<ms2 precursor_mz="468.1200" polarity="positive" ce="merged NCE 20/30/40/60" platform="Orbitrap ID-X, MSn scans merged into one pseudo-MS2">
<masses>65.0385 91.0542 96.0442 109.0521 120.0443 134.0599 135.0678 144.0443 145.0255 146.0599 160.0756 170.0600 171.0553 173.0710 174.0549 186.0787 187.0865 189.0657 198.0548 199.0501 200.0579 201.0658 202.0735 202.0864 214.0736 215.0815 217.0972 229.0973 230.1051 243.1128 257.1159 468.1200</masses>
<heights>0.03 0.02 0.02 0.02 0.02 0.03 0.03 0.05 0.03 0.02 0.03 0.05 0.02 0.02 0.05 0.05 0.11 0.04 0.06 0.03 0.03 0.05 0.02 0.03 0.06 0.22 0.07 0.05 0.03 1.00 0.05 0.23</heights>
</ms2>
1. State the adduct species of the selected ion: [M+H]+
2. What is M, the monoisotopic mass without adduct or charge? 467.1127
3. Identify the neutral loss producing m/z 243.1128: C7H6F3NO2S
4. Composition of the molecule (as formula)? C21H20F3N3O4S
5. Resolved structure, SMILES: O=S(=O)(NCCn1nc(-c2ccc(OCC)cc2)ccc1=O)c1ccccc1C(F)(F)F
